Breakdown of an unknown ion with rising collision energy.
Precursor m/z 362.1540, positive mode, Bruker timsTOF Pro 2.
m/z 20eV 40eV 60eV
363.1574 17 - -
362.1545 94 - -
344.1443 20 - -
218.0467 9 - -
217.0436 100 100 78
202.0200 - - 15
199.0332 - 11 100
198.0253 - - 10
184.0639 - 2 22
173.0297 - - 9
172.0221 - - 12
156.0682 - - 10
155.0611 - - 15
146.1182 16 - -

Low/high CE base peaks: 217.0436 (C11H9N2OS+) / 199.0332 (C11H7N2S+).
adduct: [M+H]+
fragments: 344.1443 C18H22N3O2S+, 217.0436 C11H9N2OS+, 202.0200 C10H6N2OS+, 199.0332 C11H7N2S+, 198.0253 C11H6N2S+, 172.0221 C10H6NS+, 146.1182 C7H16NO2+
formula: C18H23N3O3S
smiles: Cc1cc(-c2ncccc2NC(=O)N(C)CC2(O)CCOCC2)cs1
